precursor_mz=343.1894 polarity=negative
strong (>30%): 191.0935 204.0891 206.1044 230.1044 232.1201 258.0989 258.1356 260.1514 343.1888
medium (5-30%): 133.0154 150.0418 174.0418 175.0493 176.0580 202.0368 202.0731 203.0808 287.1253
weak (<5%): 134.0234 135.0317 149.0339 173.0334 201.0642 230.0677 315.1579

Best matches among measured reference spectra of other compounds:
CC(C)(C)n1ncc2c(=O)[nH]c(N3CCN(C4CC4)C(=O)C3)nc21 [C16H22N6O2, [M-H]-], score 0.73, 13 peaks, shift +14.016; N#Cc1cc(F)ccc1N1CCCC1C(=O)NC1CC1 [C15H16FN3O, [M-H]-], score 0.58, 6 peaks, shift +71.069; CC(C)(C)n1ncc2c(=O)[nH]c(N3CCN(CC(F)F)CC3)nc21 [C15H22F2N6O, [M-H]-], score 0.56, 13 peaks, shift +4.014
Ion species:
[M-H]-
Which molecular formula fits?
C17H24N6O2
Assigned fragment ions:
260.1514 C13H18N5O-; 258.1356 C13H16N5O-; 258.0989 C12H12N5O2-; 230.1044 C11H12N5O-; 204.0891 C9H10N5O-
Unsaturation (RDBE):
9
Structure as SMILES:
n1cc2c(=O)[nH]c(N3CCCC3C(=O)NC3CC3)nc2n1C(C)(C)C
Compound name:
1-{1-tert-butyl-4-oxo-1H,4H,5H-pyrazolo[3,4-d]pyrimidin-6-yl}-N-cyclopropylpyrrolidine-2-carboxamide
Instrument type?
Bruker timsTOF Pro 2
Collision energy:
40 eV
Collision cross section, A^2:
187.1
